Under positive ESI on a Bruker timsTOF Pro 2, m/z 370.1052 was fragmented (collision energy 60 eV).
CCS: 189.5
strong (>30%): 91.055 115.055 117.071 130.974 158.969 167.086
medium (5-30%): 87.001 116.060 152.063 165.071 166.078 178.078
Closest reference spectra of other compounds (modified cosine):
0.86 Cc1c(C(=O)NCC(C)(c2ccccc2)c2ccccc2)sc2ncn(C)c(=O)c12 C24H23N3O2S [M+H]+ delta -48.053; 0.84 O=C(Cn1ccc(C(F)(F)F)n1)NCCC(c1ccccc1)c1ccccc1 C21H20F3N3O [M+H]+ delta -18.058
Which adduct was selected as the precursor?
[M+H]+
Formulas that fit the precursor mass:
C19H19N3OS2 (+2.6 ppm), C11H21ClF4N3O2P (-4.6 ppm), C16H12F5N5 (-9.1 ppm); 123 CHNOPSFCl formulas within 10 ppm
Give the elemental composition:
C19H19N3OS2
Notable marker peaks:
91.055 = benzyl/tropylium
Identify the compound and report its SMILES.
O=C(CSc1nncs1)NCCC(c1ccccc1)c1ccccc1
